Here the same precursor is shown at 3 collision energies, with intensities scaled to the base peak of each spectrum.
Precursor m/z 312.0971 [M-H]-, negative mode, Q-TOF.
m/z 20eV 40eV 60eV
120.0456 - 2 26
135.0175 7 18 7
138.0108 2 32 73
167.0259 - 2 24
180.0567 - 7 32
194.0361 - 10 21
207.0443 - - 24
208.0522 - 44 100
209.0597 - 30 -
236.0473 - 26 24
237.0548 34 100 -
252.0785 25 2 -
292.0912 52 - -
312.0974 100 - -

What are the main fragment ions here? 292.0912 C14H12F2N3O2-; 252.0785 C14H10N3O2-; 180.0567 C11H6N3-; 138.0108 C5HFN3O-; 135.0175 C4H2F3N2-. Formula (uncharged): C14H14F3N3O2. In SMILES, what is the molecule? COc1ccc(C(C)NC(=O)c2nc[nH]c2C(F)(F)F)cc1. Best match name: N-[1-(4-methoxyphenyl)ethyl]-5-(trifluoromethyl)-1H-imidazole-4-carboxamide.
